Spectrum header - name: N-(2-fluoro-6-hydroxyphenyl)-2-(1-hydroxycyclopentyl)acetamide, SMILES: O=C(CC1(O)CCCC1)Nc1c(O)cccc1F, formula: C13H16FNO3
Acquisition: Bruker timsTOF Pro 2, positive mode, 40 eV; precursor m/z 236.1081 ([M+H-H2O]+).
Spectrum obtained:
194.0982[3], 154.0308[4], 138.0354[4], 128.0513[6], 126.0354[64], 106.0296[4], 98.0407[100], 81.0707[5], 79.0548[4], 78.0345[3], 67.0549[3]
Ion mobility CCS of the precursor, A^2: 150.9
